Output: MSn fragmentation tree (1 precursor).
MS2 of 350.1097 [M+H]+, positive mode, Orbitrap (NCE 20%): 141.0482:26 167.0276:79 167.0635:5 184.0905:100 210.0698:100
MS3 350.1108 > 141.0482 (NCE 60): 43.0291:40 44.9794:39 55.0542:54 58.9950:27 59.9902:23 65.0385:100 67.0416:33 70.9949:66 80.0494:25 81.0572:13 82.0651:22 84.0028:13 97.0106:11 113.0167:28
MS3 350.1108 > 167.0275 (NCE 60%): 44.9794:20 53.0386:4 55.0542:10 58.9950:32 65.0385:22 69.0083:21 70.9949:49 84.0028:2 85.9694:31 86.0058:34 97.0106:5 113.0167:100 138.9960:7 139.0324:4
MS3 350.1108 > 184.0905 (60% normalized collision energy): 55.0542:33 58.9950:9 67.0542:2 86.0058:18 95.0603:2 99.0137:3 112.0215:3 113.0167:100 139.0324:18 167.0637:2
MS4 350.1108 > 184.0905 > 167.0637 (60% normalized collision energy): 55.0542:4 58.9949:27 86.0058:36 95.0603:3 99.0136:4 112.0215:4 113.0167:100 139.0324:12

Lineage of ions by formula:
C15H20N5OS2+ -(C9H11N3OS)-> C6H9N2S+
C15H20N5OS2+ -(C8H13N3S)-> C7H7N2OS+
C15H20N5OS2+ -(C7H6N2OS)-> C8H14N3S+ -(H3N)-> C8H11N2S+
1. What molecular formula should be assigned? C15H19N5OS2
2. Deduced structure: c1(NC(=O)NC2CCN(c3nccs3)CC2)nc(C2CC2)cs1
